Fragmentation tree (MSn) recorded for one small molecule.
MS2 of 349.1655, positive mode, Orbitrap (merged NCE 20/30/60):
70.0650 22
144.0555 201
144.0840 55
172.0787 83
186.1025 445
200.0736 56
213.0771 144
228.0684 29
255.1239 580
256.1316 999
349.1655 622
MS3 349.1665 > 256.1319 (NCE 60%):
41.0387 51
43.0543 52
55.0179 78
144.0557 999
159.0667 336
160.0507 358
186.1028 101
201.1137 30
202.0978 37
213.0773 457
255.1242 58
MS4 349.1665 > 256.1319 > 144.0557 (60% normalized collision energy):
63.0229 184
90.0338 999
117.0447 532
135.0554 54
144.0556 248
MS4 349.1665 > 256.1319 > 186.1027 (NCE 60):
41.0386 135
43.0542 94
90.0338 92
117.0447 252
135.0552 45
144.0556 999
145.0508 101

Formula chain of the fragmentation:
C20H21N4O2+ -(C6H5O)-> C14H16N4O+
1. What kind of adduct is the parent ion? [M+H]+
2. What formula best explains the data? C20H20N4O2
3. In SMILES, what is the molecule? CCCn1cnc2ccc(-c3noc(C(C)Oc4ccccc4)n3)cc21
4. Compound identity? 6-[5-(1-PHENOXYETHYL)-1,2,4-OXADIAZOL-3-YL]-1-PROPYL-1H-1,3-BENZODIAZOLE
